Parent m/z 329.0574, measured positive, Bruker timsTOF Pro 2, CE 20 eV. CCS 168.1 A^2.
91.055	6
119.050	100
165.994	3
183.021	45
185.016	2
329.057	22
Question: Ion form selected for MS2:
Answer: [M+H]+
Question: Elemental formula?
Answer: C14H11F3N2O2S
Question: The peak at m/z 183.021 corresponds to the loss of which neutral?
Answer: C9H6O2
Question: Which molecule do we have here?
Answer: N-{[4-(trifluoromethyl)-1,3-thiazol-2-yl]methyl}-2,3-dihydro-1-benzofuran-3-carboxamide
Question: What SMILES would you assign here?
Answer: C(NC(=O)C1COc2ccccc21)c1nc(C(F)(F)F)cs1
